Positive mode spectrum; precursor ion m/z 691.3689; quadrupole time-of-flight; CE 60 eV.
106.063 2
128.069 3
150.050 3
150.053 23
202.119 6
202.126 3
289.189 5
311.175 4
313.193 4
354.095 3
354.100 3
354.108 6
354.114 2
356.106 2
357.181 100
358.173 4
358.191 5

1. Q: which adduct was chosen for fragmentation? [2M+Na]+
2. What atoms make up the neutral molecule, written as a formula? C18H26N2O4
3. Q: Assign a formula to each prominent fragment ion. 150.053 C6H9NNaO2+
4. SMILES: O=C(CN1CCCC1C(=O)O)NCCc1ccc(OC(C)C)cc1
